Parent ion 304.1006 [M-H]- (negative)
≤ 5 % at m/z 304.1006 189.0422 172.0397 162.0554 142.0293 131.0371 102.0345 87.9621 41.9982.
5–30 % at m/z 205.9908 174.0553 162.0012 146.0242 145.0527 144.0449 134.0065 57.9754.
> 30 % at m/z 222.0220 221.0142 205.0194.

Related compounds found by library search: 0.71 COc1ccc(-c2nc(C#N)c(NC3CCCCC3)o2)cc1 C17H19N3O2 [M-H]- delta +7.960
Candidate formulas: C11H19F4NO2S (+2.0 ppm), C16H19NO3S (-2.3 ppm), C9H19N7OS2 (-4.5 ppm); 19 CHNOPSFCl formulas within 5 ppm
What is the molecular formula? C16H19NO3S
Peak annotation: 222.0220 C10H8NO3S-; 221.0142 C10H7NO3S-; 205.9908 C9H4NO3S-; 205.0194 C10H7NO2S-; 174.0553 C10H8NO2-; 162.0012 C8H4NOS-; 145.0527 C9H7NO-; 144.0449 C9H6NO-
Do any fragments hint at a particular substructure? 41.9982 = cyanate
Which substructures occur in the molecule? benzene ring, pyridine
Propose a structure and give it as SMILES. Cn1c(=O)c([S+]([O-])C2CCCCC2)c(O)c2ccccc21
Instrument: Orbitrap ID-X, MSn scans merged into one pseudo-MS2
Energy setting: stepped or merged NCE 20/30/40/60
